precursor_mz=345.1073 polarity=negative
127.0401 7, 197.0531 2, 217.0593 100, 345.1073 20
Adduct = [M-H]-
Formula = C15H17F3N2O4
Precursor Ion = C15H16F3N2O4-
Fragments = 217.0593 C9H8F3N2O-, 127.0401 C6H7O3-
Smiles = CC(C)(CC(=O)Nc1ccc(C(=O)NCC(F)(F)F)cc1)C(=O)O
Name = 2,2-dimethyl-3-({4-[(2,2,2-trifluoroethyl)carbamoyl]phenyl}carbamoyl)propanoic acid
Instrument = Bruker timsTOF Pro 2
Collision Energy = 20 eV
Ccs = 183.2
